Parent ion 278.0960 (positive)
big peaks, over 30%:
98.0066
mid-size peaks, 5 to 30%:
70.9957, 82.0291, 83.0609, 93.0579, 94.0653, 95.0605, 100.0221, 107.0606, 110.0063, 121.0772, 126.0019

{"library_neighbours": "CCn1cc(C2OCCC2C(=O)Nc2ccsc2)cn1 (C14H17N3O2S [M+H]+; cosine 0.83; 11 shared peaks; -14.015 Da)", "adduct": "[M+H]+", "neutral_mass": "277.0885", "formula": "C13H15N3O2S", "smiles": "Cn1cc(C2OCCC2C(=O)Nc2ccsc2)cn1", "instrument": "Bruker timsTOF Pro 2", "collision_energy": "60 eV", "ccs": "169.5"}
